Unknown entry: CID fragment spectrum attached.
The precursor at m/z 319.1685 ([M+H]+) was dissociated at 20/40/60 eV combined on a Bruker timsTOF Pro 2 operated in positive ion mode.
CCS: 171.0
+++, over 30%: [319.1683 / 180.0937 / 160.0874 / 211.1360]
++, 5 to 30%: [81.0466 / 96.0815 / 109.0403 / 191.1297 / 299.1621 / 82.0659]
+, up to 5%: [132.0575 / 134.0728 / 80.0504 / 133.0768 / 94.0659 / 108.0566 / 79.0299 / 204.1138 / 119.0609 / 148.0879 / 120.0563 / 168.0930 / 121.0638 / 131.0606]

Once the [M+H]+ adduct is accounted for, M = 319.1685 - 1.0073 = 318.1612 Da.
Accurate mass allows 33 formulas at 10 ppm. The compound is C15H19FN6O (+2.5 ppm, 9 rings plus double bonds).
Formulas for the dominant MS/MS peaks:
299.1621 C15H19N6O+, loss of hydrogen fluoride (FH)
211.1360 C10H16FN4+, loss of C5H4N2O
191.1297 C10H15N4+, loss of C5H5FN2O
180.0937 C9H11FN3+, loss of C6H9N3O
160.0874 C9H10N3+, loss of C6H10FN3O
109.0403 C5H5N2O+, loss of C10H15FN4
96.0815 C6H10N+, loss of C9H10FN5O
82.0659 C5H8N+, loss of C10H12FN5O
Fragment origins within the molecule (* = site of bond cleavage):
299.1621 *C1CC(CN(C)C(=O)Cc2ccn[nH]2)N(c2ccncn2)C1
211.1360 *N(C)CC1CC(F)CN1c1ccncn1
191.1297 *C1CC(CN(*)C)N(c2ccncn2)C1
180.0937 *CC1CC(F)CN1c1ccncn1
Record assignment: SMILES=c1cc(N2CC(F)CC2CN(C)C(=O)Cc2ccn[nH]2)ncn1; formula=C15H19FN6O
